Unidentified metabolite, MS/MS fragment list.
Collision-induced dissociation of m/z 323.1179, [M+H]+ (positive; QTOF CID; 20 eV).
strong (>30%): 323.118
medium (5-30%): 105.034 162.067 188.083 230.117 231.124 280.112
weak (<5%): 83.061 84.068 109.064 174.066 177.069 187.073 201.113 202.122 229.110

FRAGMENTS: 231.124 C12H15N4O+; 188.083 C10H10N3O+; 162.067 C8H8N3O+; 84.068 C4H8N2+
FORMULA: C14H18N4O3S
SMILES: CCS(=O)(=O)N1CCN(c2noc(-c3ccccc3)n2)CC1
